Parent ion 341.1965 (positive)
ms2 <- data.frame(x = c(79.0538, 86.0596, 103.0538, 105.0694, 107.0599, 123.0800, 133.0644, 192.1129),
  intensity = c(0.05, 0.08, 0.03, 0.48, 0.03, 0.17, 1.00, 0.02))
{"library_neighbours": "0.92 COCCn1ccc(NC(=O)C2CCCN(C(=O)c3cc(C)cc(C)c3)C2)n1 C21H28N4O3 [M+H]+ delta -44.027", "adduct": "[M+H]+", "formula": "C19H24N4O2", "fragments": "133.0644 C9H9O+, 105.0694 C8H9+, 103.0538 C8H7+, 86.0596 C4H8NO+", "smiles": "Cc1ccc(C)c(C(=O)NCc2nc(C)cc(N3CCOCC3)n2)c1", "instrument": "Orbitrap ID-X", "collision_energy": "NCE 60%"}
